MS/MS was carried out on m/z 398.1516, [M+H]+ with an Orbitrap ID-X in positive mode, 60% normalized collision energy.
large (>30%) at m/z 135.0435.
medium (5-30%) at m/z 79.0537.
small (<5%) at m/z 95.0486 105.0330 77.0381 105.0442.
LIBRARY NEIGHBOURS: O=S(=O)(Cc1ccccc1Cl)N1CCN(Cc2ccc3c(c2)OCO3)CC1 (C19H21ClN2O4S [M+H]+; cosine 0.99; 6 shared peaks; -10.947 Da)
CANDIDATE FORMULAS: C21H26ClF2NS (+0.2 ppm), C23H24ClNO3 (-0.4 ppm), C21H20FN3O4 (+1.4 ppm), C17H27F3NO2PS (-2.3 ppm), C17H19N9OS (+2.5 ppm); 62 CHNOPSFCl formulas within 5 ppm
FORMULA: C21H20FN3O4
PRECURSOR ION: C21H21FN3O4+
FRAGMENTS: 135.0435 C8H7O2+; 79.0537 C6H7+
DIAGNOSTIC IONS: 135.0435 = methylenedioxybenzyl or methoxybenzoyl
SMILES: CCCOc1cn(-c2ccc(F)cc2)nc1C(=O)NCc1ccc2c(c1)OCO2
